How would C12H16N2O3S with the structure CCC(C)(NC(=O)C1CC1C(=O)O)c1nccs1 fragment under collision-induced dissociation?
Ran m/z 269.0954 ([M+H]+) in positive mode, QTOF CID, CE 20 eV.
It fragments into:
Big peaks (> 30 %): 140.0534 [C7H10NS+]
Mid-size peaks (5–30 %): 142.0492
Small peaks (≤ 5 %): 269.0956 [C12H17N2O3S+]
Ion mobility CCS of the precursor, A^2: 162.2
